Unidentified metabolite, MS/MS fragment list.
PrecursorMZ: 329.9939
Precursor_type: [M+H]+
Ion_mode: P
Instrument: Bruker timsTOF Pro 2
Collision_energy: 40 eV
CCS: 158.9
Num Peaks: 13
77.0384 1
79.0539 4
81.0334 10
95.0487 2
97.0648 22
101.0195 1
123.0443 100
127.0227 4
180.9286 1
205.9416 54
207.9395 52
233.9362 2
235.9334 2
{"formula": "C13H10BrF2NO2", "smiles": "Cc1cc(C(=O)Nc2c(F)cc(F)cc2Br)c(C)o1"}
